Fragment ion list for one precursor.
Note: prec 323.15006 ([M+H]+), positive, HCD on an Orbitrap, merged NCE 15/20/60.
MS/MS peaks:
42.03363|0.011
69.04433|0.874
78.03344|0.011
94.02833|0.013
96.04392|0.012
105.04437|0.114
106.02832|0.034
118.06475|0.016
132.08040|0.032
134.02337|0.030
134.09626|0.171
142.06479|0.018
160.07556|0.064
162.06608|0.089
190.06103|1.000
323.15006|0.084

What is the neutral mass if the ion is [M+H]+? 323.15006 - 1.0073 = 322.1428 Da.
There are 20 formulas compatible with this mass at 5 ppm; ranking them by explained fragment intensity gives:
C18H18N4O2 -0.6 ppm, 100%
C15H19FN4O3 -4.1 ppm, 100%
C9H20FN8O2P -0.9 ppm, 95%
C11H18N10S -2.7 ppm, 90%
C10H20ClFN8O -1.5 ppm, 84%
Tied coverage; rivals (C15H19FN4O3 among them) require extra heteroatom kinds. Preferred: C18H18N4O2, -0.6 ppm, RDBE 12.
Fragment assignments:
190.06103 C9H8N3O2+, loss of C9H11N
162.06608 C8H8N3O+, loss of C10H11NO
160.07556 C10H10NO+, loss of C8H9N3O
134.09626 C9H12N+, loss of C9H7N3O2
132.08040 C9H10N+, loss of C9H9N3O2
106.02832 C6H4NO+, loss of C12H15N3O
105.04437 C6H5N2+, loss of C12H14N2O2
69.04433 C3H5N2+, loss of C15H14N2O2
Suggested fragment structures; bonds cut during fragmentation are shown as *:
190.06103 *C(=O)c1cccn1Cc1noc(C)n1
162.06608 *c1cccn1Cc1noc(C)n1
160.07556 *C(=O)N1c2ccccc2CC1C
134.09626 *N1c2ccccc2CC1C
On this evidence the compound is 2-METHYL-1-{1-[(5-METHYL-1,2,4-OXADIAZOL-3-YL)METHYL]-1H-PYRROLE-2-CARBONYL}-2,3-DIHYDRO-1H-INDOLE (C18H18N4O2), SMILES Cc1nc(Cn2cccc2C(=O)N2c3ccccc3CC2C)no1.
